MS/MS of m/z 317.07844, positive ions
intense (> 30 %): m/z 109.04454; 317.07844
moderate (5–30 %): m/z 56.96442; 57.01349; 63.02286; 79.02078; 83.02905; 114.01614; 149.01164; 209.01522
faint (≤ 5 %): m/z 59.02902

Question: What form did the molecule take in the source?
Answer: [M+Na]+
Question: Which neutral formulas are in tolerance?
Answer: C18H14O4 (0.0 ppm), C10H16ClFN4O3 (-0.9 ppm), C11H14N6O2S (-2.3 ppm), C13H17F3O2S (-3.1 ppm); 23 CHNOPSFCl formulas within 5 ppm
Question: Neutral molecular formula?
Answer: C18H14O4
Question: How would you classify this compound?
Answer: Phenylpropanoids and polyketides / Linear 1,3-diarylpropanoids
Question: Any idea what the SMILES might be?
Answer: COc1c(C(=O)CC(=O)c2ccccc2)ccc2occc12
Question: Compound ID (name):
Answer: Pongamol
Question: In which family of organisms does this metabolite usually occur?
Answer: Fabaceae
Question: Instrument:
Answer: Orbitrap ID-X, MSn scans merged into one pseudo-MS2
Question: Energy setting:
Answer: merged NCE 20/30/40/60
